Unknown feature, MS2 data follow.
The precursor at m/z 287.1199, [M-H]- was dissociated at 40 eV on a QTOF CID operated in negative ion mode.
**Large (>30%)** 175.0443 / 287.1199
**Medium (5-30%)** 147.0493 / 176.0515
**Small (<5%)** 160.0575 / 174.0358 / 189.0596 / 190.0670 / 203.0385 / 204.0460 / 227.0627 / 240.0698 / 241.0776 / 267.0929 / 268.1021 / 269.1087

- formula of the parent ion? C16H16FN2O2-
- Base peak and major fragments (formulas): 241.0776 C14H10FN2O-, 176.0515 C10H7FNO-, 175.0443 C10H6FNO-, 147.0493 C9H6FN-
- Proposed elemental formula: C16H17FN2O2
- Annotated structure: Cc1cc(F)cc2c(=O)c(C(=O)N3CCCCC3)c[nH]c12
- Annotated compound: 6-fluoro-8-methyl-3-(piperidine-1-carbonyl)-1,4-dihydroquinolin-4-one
